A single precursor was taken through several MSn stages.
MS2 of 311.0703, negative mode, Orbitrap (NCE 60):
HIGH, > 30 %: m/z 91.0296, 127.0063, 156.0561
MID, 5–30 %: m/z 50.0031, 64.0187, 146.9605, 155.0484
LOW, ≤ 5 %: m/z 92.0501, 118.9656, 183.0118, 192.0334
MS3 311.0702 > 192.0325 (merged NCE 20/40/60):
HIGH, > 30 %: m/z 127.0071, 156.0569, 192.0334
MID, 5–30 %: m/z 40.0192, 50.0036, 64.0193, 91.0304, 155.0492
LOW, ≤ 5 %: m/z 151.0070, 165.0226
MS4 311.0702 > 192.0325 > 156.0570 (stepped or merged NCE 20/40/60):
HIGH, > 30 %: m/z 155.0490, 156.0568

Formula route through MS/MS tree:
C16H12ClN4O- -(C7H5NO)-> C9H7ClN3- -(ClH)-> C9H6N3-
- The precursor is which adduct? [M-H]-
- Chemical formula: C16H13ClN4O
- Structure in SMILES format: Cc1c(C(=O)Nc2ccccc2)cnn1-c1cccnc1Cl
